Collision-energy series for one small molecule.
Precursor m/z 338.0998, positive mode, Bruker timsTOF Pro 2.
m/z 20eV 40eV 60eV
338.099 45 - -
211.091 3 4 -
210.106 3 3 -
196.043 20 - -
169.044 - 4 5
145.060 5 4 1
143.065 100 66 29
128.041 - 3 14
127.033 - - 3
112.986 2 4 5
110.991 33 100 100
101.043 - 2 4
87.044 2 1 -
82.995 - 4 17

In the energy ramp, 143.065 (C6H11N2S+) starts as the base peak and 110.991 (C5H3OS+) ends as it.
Name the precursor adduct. [M+H]+
Key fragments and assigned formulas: 196.043 C9H10NO2S+; 143.065 C6H11N2S+; 128.041 C5H8N2S+; 110.991 C5H3OS+; 82.995 C4H3S+
Give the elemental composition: C15H19N3O2S2
Name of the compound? N-(4-ethyl-5-methyl-1,3-thiazol-2-yl)-4-[(thiophen-3-yl)formamido]butanamide
SMILES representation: CCc1nc(NC(=O)CCCNC(=O)c2ccsc2)sc1C
